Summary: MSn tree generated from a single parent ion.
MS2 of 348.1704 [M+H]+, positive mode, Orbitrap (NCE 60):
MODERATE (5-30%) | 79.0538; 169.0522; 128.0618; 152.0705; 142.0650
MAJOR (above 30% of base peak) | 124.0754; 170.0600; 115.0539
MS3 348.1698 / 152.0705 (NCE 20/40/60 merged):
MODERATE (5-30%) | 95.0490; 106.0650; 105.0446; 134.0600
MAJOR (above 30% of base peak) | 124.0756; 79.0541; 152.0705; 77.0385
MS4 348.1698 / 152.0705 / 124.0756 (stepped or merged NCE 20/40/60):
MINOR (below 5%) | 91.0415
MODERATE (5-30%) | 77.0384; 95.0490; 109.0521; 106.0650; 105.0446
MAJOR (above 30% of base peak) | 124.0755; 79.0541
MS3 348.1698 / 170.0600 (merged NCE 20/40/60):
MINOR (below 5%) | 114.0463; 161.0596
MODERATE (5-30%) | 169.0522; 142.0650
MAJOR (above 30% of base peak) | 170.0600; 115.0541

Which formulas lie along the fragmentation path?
C21H22N3O2+, minus C10H14N2O gives C11H8NO+
FORMULA: C21H21N3O2
NAME: N'-[(2-ethoxy-1-naphthyl)methylene]-5-ethyl-2-pyridinecarbohydrazide
SMILES: CCOc1ccc2ccccc2c1C=NNC(=O)c1ccc(CC)cn1
